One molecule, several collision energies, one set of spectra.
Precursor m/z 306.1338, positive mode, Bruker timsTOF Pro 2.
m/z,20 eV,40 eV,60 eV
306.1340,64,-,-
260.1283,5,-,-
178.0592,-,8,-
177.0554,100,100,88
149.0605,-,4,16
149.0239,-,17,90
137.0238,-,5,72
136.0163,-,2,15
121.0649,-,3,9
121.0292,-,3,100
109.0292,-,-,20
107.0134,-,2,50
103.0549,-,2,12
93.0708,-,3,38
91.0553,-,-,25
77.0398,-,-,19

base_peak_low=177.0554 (C10H9O3+); base_peak_high=121.0292 (C7H5O2+)
What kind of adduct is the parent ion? [M+H]+. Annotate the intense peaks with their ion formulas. 177.0554 C10H9O3+, 149.0605 C9H9O2+, 149.0239 C8H5O3+, 137.0238 C7H5O3+, 121.0292 C7H5O2+, 109.0292 C6H5O2+, 107.0134 C6H3O2+, 103.0549 C8H7+. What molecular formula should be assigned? C16H19NO5. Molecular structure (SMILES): N1(C(=O)c2ccc3c(c2)OCCCO3)CCC(C)(C(=O)O)C1.
